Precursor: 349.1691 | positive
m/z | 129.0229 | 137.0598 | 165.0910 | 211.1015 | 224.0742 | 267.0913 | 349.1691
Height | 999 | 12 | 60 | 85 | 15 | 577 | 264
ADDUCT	[M+H]+
NEUTRAL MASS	348.1620
CANDIDATE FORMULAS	C17H24N4O2S (-0.5 ppm), C11H23F3N4O5 (-0.7 ppm), C9H26ClFN8OS (-1.3 ppm), C11H27Cl2FN6O (+3.1 ppm), C12H27F3N4S2 (-3.2 ppm); 26 CHNOPSFCl formulas within 5 ppm
FORMULA	C17H24N4O2S
GROUPS	thioether, benzene ring
SMILES	C1CCCCC1n1nnnc1SCCOc1ccc(OCC)cc1
INSTRUMENT	Orbitrap ID-X
COLLISION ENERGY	NCE 20
